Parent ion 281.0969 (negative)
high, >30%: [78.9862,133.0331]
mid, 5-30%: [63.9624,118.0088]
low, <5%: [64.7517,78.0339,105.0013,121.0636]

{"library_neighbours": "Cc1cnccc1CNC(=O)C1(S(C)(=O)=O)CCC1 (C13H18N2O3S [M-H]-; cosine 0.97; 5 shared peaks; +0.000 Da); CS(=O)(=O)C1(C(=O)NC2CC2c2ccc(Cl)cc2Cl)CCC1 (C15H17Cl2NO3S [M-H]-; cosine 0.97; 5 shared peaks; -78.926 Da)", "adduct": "[M-H]-", "neutral_mass": "282.1038", "candidate_formulas": "C13H18N2O3S (+1.3 ppm), C11H20F2N2S2 (+2.1 ppm), C18H15FO2 (-5.1 ppm), C14H19O4P (+7.4 ppm), C11H15FN6S (-7.5 ppm); 32 CHNOPSFCl formulas within 10 ppm", "formula": "C13H18N2O3S", "precursor_ion": "C13H17N2O3S-", "fragments": "133.0331 C5H9O2S-; 118.0088 C4H6O2S-; 105.0013 C3H5O2S-; 78.9862 CH3O2S-; 63.9624 O2S-", "name": "1-methanesulfonyl-N-[1-(pyridin-3-yl)ethyl]cyclobutane-1-carboxamide", "smiles": "CC(NC(=O)C1(S(C)(=O)=O)CCC1)c1cccnc1", "instrument": "Bruker timsTOF Pro 2", "collision_energy": "40 eV", "ccs": "163.6"}
